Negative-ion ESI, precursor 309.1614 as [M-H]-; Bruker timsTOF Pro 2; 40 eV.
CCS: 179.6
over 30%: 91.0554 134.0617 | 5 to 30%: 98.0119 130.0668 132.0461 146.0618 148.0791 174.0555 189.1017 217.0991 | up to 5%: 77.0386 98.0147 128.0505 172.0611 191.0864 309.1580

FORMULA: C19H22N2O2
GROUPS: amide; benzene ring
SMILES: O=C(NCC(=O)NC(CC)c1ccccc1)c1ccccc1C
